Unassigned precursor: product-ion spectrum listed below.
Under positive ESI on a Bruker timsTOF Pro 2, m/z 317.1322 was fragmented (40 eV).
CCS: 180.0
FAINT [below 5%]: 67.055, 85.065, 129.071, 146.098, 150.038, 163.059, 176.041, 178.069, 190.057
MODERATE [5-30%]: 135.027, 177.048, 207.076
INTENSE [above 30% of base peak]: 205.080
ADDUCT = [M+H]+
FORMULA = C17H20N2O2S
SMILES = CCc1ccc(-c2csc(NC(=O)C3CCOCC3)n2)cc1
